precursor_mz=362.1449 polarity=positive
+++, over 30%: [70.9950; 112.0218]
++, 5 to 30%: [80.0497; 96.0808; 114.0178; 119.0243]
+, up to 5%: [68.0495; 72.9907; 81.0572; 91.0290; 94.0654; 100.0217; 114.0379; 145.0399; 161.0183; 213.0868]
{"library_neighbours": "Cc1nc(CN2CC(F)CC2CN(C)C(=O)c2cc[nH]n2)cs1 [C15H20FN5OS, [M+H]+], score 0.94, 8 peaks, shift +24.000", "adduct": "[M+H]+", "candidate_formulas": "C17H20FN5OS (+1.0 ppm), C12H15F4N9 (-2.9 ppm), C14H30ClFNO2PS (-8.6 ppm), C10H21F2N5O7 (-9.1 ppm); 76 CHNOPSFCl formulas within 10 ppm", "formula": "C17H20FN5OS", "smiles": "Cc1nc(CN2CC(F)CC2CN(C)C(=O)c2c[nH]c(C#N)c2)cs1", "instrument": "Bruker timsTOF Pro 2", "collision_energy": "60 eV", "ccs": "186.7"}
